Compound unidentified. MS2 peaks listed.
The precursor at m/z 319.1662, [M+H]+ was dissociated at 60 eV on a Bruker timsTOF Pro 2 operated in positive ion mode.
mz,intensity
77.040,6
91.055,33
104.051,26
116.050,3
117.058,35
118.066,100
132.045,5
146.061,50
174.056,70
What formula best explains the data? C17H22N2O4. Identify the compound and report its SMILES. COCC1CC(OC)CN1C(=O)c1ccc2c(c1)CCC(=O)N2.
